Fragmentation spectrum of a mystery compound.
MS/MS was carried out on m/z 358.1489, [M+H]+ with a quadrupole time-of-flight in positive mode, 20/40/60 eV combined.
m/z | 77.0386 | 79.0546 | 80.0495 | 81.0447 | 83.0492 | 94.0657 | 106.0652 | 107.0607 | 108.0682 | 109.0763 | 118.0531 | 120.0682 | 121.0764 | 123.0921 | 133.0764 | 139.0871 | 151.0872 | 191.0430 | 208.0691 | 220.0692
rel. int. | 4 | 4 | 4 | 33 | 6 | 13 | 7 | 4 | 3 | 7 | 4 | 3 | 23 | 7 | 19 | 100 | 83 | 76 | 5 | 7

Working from [M+H]+: M = 358.1489 - 1.0073 = 357.1416 Da.
Of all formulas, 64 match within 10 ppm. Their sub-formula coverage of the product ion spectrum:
C15H18F3N5O2 +1.0 ppm, 100%
C11H20N9O3P -2.9 ppm, 100%
C12H19N7O6 +5.4 ppm, 100%
Coverage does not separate C15H18F3N5O2 from C12H19N7O6; the formula is C15H18F3N5O2 (+1.0 ppm, RDBE 8).
Working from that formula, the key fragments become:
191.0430 C7H6F3N2O+, loss of C8H13N3O
139.0871 C7H11N2O+, loss of C8H8F3N3O
133.0764 C8H9N2+, loss of C7H10F3N3O2
123.0921 C7H11N2+, loss of C8H8F3N3O2
121.0764 C7H9N2+, loss of C8H10F3N3O2
109.0763 C6H9N2+, loss of C9H10F3N3O2
106.0652 C7H8N+, loss of C8H11F3N4O2
94.0657 C6H8N+, loss of C9H11F3N4O2
81.0447 C4H5N2+, loss of C11H14F3N3O2
Identified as Cc1nn(CC(F)(F)F)cc1C(=O)NCC1CCOC1c1cn[nH]c1 (molecular formula C15H18F3N5O2).
